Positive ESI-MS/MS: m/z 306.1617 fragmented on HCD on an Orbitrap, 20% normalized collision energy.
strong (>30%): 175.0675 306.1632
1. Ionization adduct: [M+H]+
2. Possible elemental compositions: C9H20FN9S (-0.7 ppm), C16H20FN3O2 (+1.5 ppm), C11H21ClFN7 (+4.3 ppm); 12 CHNOPSFCl formulas within 5 ppm
3. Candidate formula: C16H20FN3O2
4. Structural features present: alcohol; tertiary amine; benzene ring; morpholine; pyrazole; aryl fluoride
5. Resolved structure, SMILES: OCCC1COCCN1Cc1ccn(-c2cccc(F)c2)n1
